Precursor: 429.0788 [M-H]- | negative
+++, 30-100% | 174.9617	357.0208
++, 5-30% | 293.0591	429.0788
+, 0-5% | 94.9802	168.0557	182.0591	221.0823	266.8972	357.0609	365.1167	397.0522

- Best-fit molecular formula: C20H19ClN4O3S
- What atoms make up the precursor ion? C20H18ClN4O3S-
- Peak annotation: 357.0208 C16H10ClN4O2S-, 221.0823 C13H9N4-, 174.9617 C6H4ClO2S-
- Can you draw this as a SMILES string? COCCCn1c(N)c(S(=O)(=O)c2ccc(Cl)cc2)c2nc3ccccc3nc21
- MS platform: Orbitrap ID-X
- Energy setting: NCE 45%
